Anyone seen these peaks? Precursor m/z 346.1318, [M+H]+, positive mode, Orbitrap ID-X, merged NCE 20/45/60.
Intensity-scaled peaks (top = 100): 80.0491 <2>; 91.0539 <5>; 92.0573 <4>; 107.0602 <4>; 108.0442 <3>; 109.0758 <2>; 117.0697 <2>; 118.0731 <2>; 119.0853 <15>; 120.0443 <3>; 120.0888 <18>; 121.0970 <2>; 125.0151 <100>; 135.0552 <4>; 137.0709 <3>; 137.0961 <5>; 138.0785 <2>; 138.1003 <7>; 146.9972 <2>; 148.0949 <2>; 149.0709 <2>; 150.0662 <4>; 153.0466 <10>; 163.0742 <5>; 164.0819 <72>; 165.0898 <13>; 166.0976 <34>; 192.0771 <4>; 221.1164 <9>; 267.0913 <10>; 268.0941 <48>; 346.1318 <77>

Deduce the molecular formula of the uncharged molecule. C18H20ClN3O2. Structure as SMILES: CC(Cc1cccc(Cl)c1)C(=O)N1CCc2nn(C)c(=O)cc2C1.
